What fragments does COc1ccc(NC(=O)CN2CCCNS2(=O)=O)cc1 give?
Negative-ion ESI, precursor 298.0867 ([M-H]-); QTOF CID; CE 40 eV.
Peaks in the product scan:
79.958	3	O3S-
106.030	5	C6H4NO-
107.038	66	C6H5NO-
134.025	100	C7H4NO2-
164.059	5	C8H8N2O2-
190.076	4	C10H10N2O2-
219.102	5	C11H13N3O2-
